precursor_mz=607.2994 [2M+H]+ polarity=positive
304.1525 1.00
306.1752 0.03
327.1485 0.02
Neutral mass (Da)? 303.1471. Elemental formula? C17H21NO4. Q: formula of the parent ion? C34H43N2O8+. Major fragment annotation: 304.1525 C17H22NO4+. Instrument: Bruker timsTOF Pro 2. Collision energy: 20 eV.
